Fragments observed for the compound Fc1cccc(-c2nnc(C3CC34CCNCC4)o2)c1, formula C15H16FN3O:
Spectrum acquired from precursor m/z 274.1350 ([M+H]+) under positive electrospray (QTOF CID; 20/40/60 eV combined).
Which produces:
s (over 30%): [245.109]
m (5 to 30%): [274.135	123.025	95.029	79.055	81.070	77.039]
w (up to 5%): [106.066	122.040	257.109	137.051	96.081	80.052]
